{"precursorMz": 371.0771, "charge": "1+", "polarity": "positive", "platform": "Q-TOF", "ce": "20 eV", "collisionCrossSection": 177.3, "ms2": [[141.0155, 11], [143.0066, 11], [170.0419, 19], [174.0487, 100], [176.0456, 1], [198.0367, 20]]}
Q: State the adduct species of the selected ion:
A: [M+H]+
Q: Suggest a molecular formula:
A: C17H14ClF3N2O2
Q: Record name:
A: N-[(2-chloro-6-fluorophenyl)methyl]-2-[(2,4-difluorophenyl)formamido]-N-methylacetamide
Q: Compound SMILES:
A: CN(Cc1c(F)cccc1Cl)C(=O)CNC(=O)c1ccc(F)cc1F
